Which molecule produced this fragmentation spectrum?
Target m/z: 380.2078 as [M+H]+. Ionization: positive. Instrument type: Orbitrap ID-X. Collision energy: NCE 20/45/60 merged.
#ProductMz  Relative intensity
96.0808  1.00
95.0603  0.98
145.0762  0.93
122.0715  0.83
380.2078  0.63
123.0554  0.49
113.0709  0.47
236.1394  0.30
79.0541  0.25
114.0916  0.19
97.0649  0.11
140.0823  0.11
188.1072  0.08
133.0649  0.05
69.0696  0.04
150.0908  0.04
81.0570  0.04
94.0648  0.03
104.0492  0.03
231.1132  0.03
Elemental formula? C21H25N5O2. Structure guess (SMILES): Cc1cc(CC(=O)NC2CC(Cn3ccnc3-c3ccccc3)CC2O)n[nH]1.
